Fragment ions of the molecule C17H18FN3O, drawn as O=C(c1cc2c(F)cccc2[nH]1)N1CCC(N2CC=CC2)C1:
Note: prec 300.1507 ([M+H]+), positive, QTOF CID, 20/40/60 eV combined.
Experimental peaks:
MEDIUM (5-30%): 231.0934 [C13H12FN2O+] / 111.0919 [C6H11N2+] / 94.0651 [C6H8N+] | LARGE (30-100%): 300.1515 [C17H19FN3O+] / 162.0355 [C9H5FNO+] / 139.1235 [C8H15N2+] / 134.0404 [C8H5FN+] / 107.0293
Collision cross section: 170.5
